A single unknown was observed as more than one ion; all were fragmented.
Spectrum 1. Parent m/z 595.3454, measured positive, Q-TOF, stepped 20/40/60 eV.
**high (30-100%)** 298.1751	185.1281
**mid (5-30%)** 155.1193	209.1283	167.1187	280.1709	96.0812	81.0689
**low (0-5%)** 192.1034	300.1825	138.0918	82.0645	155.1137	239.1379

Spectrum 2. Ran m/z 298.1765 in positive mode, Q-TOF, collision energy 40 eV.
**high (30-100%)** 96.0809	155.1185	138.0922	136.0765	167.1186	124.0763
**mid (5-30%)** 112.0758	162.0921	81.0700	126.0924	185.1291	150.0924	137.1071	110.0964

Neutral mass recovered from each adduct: 297.1691 from 595.3454 as [2M+H]+; 297.1692 from 298.1765 as [M+H]+.
- Chemical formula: C14H23N3O4
- Determine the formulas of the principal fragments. from the [M+H]+ precursor, 167.1186 C9H15N2O+, 155.1185 C8H15N2O+, 138.0922 C8H12NO+, 136.0765 C8H10NO+, 96.0809 C6H10N+
- Which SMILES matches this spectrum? CNC(=O)CC1(O)CCCN(C(=O)C2CN(C(C)=O)C2)C1
